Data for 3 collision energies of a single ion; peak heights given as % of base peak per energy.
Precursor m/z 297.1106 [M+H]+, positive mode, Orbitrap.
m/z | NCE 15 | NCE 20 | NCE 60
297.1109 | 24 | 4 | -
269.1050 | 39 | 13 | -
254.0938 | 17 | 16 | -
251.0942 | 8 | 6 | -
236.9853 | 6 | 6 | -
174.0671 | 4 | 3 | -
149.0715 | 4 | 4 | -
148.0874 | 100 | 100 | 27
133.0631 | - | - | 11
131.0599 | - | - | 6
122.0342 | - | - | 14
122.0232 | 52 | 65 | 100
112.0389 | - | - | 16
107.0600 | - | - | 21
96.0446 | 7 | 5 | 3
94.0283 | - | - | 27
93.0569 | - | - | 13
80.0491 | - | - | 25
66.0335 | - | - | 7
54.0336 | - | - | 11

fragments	122.0232 C6H4NO2+, 94.0283 C5H4NO+, 93.0569 C6H7N+, 80.0491 C5H6N+
formula	C14H12N6O2
smiles	Cc1nnnn1-c1cccc(NC(=O)c2ccc(=O)[nH]c2)c1
name	6-hydroxy-N-[3-(5-methyl-1H-1,2,3,4-tetrazol-1-yl)phenyl]pyridine-3-carboxamide
